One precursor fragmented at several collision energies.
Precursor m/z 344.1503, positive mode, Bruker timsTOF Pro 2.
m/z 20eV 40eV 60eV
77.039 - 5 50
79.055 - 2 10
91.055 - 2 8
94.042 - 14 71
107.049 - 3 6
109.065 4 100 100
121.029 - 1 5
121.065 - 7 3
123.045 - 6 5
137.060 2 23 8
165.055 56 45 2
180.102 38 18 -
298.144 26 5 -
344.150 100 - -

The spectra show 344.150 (C19H22NO5+) as the strongest signal at low energy, with 109.065 (C7H9O+) taking its place at high energy.
Q: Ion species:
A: [M+H]+
Q: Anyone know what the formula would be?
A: C19H21NO5
Q: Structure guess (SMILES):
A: COc1cccc(C(C(=O)O)N(C)CC2COc3ccccc3O2)c1
